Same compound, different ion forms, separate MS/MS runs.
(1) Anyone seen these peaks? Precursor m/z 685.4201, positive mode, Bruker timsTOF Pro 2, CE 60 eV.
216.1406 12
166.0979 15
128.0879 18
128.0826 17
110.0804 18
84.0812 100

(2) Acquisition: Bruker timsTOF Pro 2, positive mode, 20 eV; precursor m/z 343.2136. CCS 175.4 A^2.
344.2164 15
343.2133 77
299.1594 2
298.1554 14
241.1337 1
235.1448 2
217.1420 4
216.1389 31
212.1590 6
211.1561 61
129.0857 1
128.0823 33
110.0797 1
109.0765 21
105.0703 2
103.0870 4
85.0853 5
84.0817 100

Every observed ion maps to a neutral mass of 342.2064 from 685.4201 as [2M+H]+; 342.2063 from 343.2136 as [M+H]+.
1. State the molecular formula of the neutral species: C19H26N4O2
2. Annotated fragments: from the [M+H]+ precursor, 216.1389 C14H18NO+, 211.1561 C10H19N4O+, 128.0823 C5H10N3O+, 109.0765 C6H9N2+, 84.0817 C5H10N+
3. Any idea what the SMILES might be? Cc1ccccc1CC(=O)N1CCCCC1c1nnc(CN(C)C)o1
